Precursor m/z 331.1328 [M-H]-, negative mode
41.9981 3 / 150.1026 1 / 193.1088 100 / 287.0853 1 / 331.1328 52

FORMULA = C17H21ClN4O
PRECURSOR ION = C17H20ClN4O-
FRAGMENTS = 193.1088 C9H13N4O-, 41.9981 CNO-
DIAGNOSTIC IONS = 41.9981 = cyanate
GROUPS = amide, tertiary amine, benzene ring, pyrrolidine, pyrazole, aryl chloride
SMILES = CN1CCCC1c1cc(C(=O)NCCc2ccc(Cl)cc2)n[nH]1
INSTRUMENT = Orbitrap ID-X
COLLISION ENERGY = 20% (normalized)
